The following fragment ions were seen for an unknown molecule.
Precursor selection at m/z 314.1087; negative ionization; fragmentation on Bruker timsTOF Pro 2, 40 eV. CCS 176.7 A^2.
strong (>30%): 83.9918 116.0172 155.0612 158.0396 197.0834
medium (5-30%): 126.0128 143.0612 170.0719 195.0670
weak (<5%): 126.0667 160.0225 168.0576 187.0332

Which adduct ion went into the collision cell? [M-H]-
Computed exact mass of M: 315.1154
Write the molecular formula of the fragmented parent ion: C15H16N5OS-
What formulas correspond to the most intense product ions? 158.0396 C5H8N3OS-, 155.0612 C10H7N2-, 143.0612 C9H7N2-, 126.0128 C4H4N3S-, 83.9918 C3H2NS-
What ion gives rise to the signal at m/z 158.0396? C5H8N3OS-
How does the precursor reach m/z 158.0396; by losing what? C10H8N2
What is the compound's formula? C15H17N5OS
Q: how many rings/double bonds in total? 10
Substructures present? methoxy, aniline nitrogen, benzene ring, imidazole
Annotated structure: COCCc1nsc(NCc2ccccc2-c2ncc[nH]2)n1
Record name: N-{[2-(1H-imidazol-2-yl)phenyl]methyl}-3-(2-methoxyethyl)-1,2,4-thiadiazol-5-amine
